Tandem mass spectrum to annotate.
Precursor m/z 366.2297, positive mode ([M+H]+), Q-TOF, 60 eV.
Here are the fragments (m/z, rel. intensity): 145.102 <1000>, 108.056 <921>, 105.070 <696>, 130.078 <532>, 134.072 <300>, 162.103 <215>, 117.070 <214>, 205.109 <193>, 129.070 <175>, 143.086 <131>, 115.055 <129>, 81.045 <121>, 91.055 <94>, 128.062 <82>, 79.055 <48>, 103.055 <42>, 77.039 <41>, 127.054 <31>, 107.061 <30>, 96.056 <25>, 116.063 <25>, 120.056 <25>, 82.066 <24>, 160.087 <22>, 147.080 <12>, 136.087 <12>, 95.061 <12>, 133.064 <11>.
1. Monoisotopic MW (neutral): 365.2216
2. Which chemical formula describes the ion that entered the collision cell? C21H28N5O+
3. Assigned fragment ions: 145.102 C11H13+; 108.056 C5H6N3+; 105.070 C8H9+
4. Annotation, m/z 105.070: C8H9+
5. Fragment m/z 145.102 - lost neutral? C10H15N5O
6. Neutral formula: C21H27N5O
7. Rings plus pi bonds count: 11
8. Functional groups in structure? aniline nitrogen; urea; benzene ring; piperidine
9. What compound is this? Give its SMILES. Cc1ccc2c(c1)C(NC(=O)NC1CCN(c3cccnn3)CC1)CCC2
